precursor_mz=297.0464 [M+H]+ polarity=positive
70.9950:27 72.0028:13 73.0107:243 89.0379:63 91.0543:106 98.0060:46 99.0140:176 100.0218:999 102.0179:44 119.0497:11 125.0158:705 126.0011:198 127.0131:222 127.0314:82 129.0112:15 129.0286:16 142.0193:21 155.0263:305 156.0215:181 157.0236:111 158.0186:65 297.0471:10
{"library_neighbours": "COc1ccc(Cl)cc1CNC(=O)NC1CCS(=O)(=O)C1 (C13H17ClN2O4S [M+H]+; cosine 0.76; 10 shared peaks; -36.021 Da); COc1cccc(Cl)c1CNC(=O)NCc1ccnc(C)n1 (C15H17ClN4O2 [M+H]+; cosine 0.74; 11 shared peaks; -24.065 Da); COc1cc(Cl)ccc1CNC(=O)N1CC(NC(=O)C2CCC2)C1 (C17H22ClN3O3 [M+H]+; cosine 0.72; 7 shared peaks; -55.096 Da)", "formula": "C13H13ClN2O2S", "name": "N-[(5-chloro-2-methoxyphenyl)methyl]-4-methyl-1,3-thiazole-5-carboxamide", "smiles": "COc1ccc(Cl)cc1CNC(=O)c1scnc1C", "instrument": "Bruker timsTOF Pro 2", "collision_energy": "40 eV", "ccs": "171.5"}
